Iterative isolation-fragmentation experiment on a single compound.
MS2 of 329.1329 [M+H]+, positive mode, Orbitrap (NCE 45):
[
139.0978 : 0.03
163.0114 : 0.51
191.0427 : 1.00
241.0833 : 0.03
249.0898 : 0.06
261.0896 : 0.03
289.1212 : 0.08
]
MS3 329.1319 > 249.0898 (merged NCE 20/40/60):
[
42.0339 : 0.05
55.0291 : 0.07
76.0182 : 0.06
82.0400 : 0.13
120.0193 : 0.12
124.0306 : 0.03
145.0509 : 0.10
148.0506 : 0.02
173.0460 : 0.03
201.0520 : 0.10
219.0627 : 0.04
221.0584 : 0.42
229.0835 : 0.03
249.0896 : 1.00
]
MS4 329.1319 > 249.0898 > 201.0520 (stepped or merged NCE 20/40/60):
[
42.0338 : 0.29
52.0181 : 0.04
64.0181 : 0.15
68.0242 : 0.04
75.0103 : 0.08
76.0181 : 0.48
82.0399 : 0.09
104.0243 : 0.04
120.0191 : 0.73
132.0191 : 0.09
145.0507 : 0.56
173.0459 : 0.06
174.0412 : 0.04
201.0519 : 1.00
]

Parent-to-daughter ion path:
C13H16F3N6O+ -(C3H6F2)-> C10H10FN6O+ -(C2H5F)-> C8H5N6O+
FORMULA	C13H15F3N6O
SMILES	CCn1cc(C(=O)Nc2nnc(C)n2C2CC2)c(C(F)(F)F)n1
